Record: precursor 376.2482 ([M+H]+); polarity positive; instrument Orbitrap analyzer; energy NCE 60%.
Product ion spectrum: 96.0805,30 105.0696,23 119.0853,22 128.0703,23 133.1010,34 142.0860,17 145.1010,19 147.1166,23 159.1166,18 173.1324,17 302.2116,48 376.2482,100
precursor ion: C22H34NO4+
fragments: 302.2116 C19H28NO2+, 133.1010 C10H13+, 96.0805 C6H10N+
formula: C22H33NO4
np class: Alkaloids > Ornithine alkaloids
smiles: CCC1C2CCCCN3C(C4CC(C)C(=O)O4)CC(C4C(C)C(=O)OC14)C23
main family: Stemonaceae
